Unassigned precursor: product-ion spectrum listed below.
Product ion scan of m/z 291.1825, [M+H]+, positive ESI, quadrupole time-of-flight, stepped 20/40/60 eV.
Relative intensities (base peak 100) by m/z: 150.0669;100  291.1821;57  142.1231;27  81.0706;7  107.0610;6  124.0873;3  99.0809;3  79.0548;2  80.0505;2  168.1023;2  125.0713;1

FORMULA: C15H22N4O2
NAME: N-(5,6-dimethylpyridazin-3-yl)-6-oxa-9-azaspiro[4.5]decane-9-carboxamide
SMILES: Cc1cc(NC(=O)N2CCOC3(CCCC3)C2)nnc1C
